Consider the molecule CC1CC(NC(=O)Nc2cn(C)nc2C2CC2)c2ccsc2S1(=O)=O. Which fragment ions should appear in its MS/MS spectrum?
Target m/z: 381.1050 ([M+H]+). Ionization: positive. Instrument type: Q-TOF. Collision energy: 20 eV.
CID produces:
136.035: 7% C8H8S+; 137.042: 9% C8H9S+; 138.103: 14% C7H12N3+; 164.082: 43% C8H10N3O+; 181.109: 100% C8H13N4O+; 201.004: 6% C8H9O2S2+; 218.031: 3% C8H12NO2S2+; 381.106: 31% C16H21N4O3S2+
CCS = 185.5
